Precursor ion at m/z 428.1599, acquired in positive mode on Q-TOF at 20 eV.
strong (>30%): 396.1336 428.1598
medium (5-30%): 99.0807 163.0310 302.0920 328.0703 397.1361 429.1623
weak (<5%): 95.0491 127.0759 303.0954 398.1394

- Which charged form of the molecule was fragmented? [M+H]+
- Losses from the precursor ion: CH4O (methanol) to 396.1336
- Based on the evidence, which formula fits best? C20H21F4N3O3
- Structure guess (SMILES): COCC1(CC(=O)N2CCC(c3nc(-c4ccc(F)cc4)no3)(C(F)(F)F)C2)CC1
